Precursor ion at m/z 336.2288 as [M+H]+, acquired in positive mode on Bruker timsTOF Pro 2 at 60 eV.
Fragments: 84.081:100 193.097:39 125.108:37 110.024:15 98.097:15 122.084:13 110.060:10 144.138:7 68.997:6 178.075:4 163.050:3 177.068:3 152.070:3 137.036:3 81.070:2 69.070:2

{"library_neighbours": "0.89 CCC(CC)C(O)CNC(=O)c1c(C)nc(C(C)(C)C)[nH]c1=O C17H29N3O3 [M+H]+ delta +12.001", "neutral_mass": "335.2209", "candidate_formulas": "C11H29N9OS (-0.2 ppm), C15H30FN3O4 (-1.5 ppm), C18H29N3O3 (+1.9 ppm), C16H34NO4P (-3.0 ppm), C15H33N3O3S (-8.2 ppm); 16 CHNOPSFCl formulas within 10 ppm", "formula": "C18H29N3O3", "precursor_ion": "C18H30N3O3+", "fragments": "193.097 C10H13N2O2+, 125.108 C7H13N2+, 122.084 C7H10N2+, 98.097 C6H12N+, 84.081 C5H10N+", "rdbe": "6", "groups": "amide; piperidine; pyrimidine", "smiles": "CCOCC1CCCN(C(=O)c2c(C)nc(C(C)(C)C)[nH]c2=O)C1"}
